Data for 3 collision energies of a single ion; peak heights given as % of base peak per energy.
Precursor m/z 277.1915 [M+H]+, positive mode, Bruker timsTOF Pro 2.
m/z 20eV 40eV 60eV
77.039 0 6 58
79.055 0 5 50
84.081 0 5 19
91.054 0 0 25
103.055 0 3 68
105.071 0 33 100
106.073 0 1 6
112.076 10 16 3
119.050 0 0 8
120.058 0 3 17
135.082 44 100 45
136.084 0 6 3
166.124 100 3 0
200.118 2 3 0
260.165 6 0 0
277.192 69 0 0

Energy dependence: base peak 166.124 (C10H16NO+) at low CE -> 105.071 (C8H9+) at high CE.
1. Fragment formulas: 166.124 C10H16NO+, 135.082 C9H11O+, 120.058 C8H8O+, 112.076 C6H10NO+, 105.071 C8H9+, 103.055 C8H7+, 91.054 C7H7+, 84.081 C5H10N+
2. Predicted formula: C16H24N2O2
3. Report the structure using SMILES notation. COc1ccccc1CCN(C)C(=O)C1CCC(N)C1
4. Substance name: 3-amino-N-[2-(2-methoxyphenyl)ethyl]-N-methylcyclopentane-1-carboxamide
